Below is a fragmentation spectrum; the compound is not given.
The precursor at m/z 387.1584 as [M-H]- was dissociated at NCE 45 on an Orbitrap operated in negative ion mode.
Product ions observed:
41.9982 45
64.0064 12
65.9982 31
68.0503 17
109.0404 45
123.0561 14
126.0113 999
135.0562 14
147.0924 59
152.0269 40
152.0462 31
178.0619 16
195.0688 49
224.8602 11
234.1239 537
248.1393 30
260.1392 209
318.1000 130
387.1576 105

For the [M-H]- case the neutral comes to 387.1584 + 1.0073 = 388.1657 Da.
Mass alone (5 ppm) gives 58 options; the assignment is C20H25ClN4O2, error -2.4 ppm, RDBE 10.
Fragments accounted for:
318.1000 C16H17ClN3O2-, loss of C4H7N
260.1392 C14H18N3O2-, loss of C6H6ClN
234.1239 C12H16N3O2-, loss of C8H8ClN
195.0688 C10H12ClN2-, loss of C10H12N2O2
152.0269 C8H7ClN-, loss of C12H17N3O2
147.0924 C9H11N2-, loss of C11H13ClN2O2
126.0113 C6H5ClN-, loss of C14H19N3O2
109.0404 C5H5N2O-, loss of C15H19ClN2O
41.9982 CNO-, loss of C19H24ClN3O; cyanate
So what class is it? Piperazines
Result: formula C20H25ClN4O2, SMILES O=c1cc(N2CCN(c3cccc(Cl)c3)CC2)[nH]c(=O)n1C1CCCCC1
A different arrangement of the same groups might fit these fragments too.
